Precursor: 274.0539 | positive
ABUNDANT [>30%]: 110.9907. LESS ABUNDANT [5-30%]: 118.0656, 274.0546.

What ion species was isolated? [M+H]+. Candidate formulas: C11H12FNO4S (-1.8 ppm), C8H10F3NO6 (+2.2 ppm), C14H11NO3S (+2.4 ppm), C12H13F2NS2 (+3.2 ppm), C7H8FN7O2S (+8.1 ppm); 33 CHNOPSFCl formulas within 10 ppm. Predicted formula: C14H11NO3S. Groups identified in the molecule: carboxylic acid; amide; benzene ring; thiophene. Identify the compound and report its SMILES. C(=O)(c1ccsc1)N1CC(C(=O)O)c2ccccc21. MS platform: Bruker timsTOF Pro 2. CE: 20 eV.
